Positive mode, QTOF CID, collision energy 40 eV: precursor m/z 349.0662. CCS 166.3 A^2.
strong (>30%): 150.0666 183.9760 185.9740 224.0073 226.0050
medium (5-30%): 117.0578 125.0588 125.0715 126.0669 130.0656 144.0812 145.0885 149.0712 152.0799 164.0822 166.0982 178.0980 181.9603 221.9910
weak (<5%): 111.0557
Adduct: [M+H]+
Any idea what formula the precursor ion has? C15H18BrN4O+
From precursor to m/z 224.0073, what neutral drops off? C5H7N3O
Provide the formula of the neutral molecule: C15H17BrN4O
Anyone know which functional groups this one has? aniline nitrogen, benzene ring, pyrrolidine, aryl bromide
What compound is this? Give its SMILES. Cn1ccnc(NC2CCN(c3ccccc3Br)C2)c1=O
